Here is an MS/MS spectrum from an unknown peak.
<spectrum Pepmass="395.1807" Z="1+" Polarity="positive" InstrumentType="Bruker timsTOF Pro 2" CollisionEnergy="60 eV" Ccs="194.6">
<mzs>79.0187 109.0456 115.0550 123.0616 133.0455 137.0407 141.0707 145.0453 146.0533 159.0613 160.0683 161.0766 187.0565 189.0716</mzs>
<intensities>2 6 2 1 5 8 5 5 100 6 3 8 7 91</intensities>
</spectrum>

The [M+H]+ assignment implies a neutral mass of 395.1807 - 1.0073 = 394.1734 Da.
Taking C20H27FN2O3S from the 107 candidates at 10 ppm (+2.0 ppm error, RDBE 8).
Consistent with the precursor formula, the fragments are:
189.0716 C12H10FO+, loss of C8H18N2O2S
187.0565 C12H8FO+, loss of C8H20N2O2S
161.0766 C11H10F+, loss of C9H18N2O3S
159.0613 C11H8F+, loss of C9H20N2O3S
146.0533 C10H7F+, loss of C10H21N2O3S
145.0453 C10H6F+, loss of C10H22N2O3S
133.0455 C9H6F+, loss of C11H22N2O3S
109.0456 C7H6F+, loss of C13H22N2O3S; fluorobenzyl
Output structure Cc1c(F)cccc1-c1ccc(CN2CCCC(CN(C)S(C)(=O)=O)C2)o1, formula C20H27FN2O3S.
